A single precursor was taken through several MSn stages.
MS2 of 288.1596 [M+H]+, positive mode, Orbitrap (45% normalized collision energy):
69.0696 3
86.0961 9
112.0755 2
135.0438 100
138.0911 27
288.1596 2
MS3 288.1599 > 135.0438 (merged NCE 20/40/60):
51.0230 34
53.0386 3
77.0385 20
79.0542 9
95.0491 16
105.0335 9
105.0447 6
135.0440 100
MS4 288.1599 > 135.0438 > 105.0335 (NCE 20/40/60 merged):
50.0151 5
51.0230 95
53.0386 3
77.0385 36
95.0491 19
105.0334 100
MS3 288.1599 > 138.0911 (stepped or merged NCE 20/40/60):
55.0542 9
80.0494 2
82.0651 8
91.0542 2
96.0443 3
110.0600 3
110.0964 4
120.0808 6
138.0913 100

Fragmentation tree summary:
C17H22NO3+ -(C9H15NO)-> C8H7O2+ -(CH2O)-> C7H5O+
C17H22NO3+ -(C9H10O2)-> C8H12NO+
1. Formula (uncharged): C17H21NO3
2. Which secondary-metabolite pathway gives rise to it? Alkaloids / Lysine alkaloids / Piperidine alkaloids
3. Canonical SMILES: O=C(C=CCCc1ccc2c(c1)OCO2)N1CCCCC1
4. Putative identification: Piperanine
5. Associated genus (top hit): Piper
